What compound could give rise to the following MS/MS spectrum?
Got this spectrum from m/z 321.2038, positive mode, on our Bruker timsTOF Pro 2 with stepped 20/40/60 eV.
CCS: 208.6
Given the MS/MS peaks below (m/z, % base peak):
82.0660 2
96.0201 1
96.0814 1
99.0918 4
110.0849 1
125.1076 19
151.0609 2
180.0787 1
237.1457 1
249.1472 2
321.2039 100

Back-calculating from [M+H]+, 321.2038 - 1.0073 yields a neutral mass of 320.1965 Da.
Within 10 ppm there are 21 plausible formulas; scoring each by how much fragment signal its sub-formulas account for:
C15H24N6O2 +1.4 ppm, 100%
C13H29N4O3P -3.8 ppm, 96%
C14H28N2O6 +5.6 ppm, 93%
C13H23F3N6 +9.0 ppm, 97%
Most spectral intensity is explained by C15H24N6O2; it sits at +1.4 ppm with RDBE 7.
Fragments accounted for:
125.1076 C7H13N2+, loss of C8H12N4O2
99.0918 C5H11N2+, loss of C10H14N4O2
With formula C15H24N6O2, the structure that explains the spectrum is N12CCN(CC1)CC2CNC(=O)c1cn(C2CCOCC2)nn1.
